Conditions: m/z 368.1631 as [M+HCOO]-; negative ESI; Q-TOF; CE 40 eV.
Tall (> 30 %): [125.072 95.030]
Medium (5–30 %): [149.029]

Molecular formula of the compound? C16H22FN3O3. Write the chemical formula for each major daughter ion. 149.029 C8H4FNO-; 125.072 C6H9N2O-; 95.030 C6H4F-. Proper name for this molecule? methyl 3-({[1-(4-fluorophenyl)ethyl]carbamoyl}amino)piperidine-1-carboxylate. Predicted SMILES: C1CCN(C(=O)OC)CC1NC(=O)NC(C)c1ccc(F)cc1.
